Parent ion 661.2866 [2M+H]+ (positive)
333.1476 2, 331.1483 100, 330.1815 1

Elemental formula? C18H22N2O2S. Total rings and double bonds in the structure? 9. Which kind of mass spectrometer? Bruker timsTOF Pro 2. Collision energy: 20 eV. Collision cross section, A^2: 251.9.
